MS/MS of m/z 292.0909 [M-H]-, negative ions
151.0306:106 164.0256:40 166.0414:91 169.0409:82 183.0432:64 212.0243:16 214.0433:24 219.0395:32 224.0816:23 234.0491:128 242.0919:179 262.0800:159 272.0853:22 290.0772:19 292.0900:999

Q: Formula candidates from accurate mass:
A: C17H15N3S (-1.7 ppm), C14H13F2N3O2 (+2.0 ppm), C12H18F2NO3P (-3.6 ppm), C7H10F3N9O (+7.3 ppm); 33 CHNOPSFCl formulas within 10 ppm
Q: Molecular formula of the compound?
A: C14H13F2N3O2
Q: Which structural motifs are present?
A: alcohol, nitrile, benzene ring, pyridine
Q: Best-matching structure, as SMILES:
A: CC(CO)Nc1c(C#N)cnc2ccc(OC(F)F)cc12
Q: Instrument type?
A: Bruker timsTOF Pro 2
Q: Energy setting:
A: 20/40/60 eV combined
Q: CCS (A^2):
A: 169.4
